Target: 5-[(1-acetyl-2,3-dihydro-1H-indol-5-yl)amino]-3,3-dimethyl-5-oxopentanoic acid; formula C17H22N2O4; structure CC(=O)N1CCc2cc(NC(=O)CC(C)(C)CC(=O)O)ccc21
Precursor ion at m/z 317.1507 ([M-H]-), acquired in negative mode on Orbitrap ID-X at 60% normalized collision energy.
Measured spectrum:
<mz>97.065 131.061 132.069 159.056 175.087 201.066 229.134 230.142 273.160</mz>
<rel>13 5 5 9 100 2 11 20 35</rel>
<ion>"C6H9O-" "C8H7N2-" "C8H8N2-" "C9H7N2O-" "C10H11N2O-" "C11H9N2O2-" "C14H17N2O-" "" "C16H21N2O2-"</ion>
